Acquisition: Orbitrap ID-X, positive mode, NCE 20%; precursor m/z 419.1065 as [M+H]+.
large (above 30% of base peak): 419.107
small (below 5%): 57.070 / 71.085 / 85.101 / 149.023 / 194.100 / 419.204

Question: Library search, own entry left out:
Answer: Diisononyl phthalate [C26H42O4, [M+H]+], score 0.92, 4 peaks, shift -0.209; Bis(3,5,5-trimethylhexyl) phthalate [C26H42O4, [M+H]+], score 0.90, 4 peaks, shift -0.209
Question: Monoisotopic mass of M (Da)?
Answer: 418.0997
Question: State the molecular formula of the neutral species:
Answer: C18H21F3N2O2S2
Question: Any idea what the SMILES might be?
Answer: O=S(=O)(NCCN1CCC(c2cccs2)CC1)c1ccc(C(F)(F)F)cc1
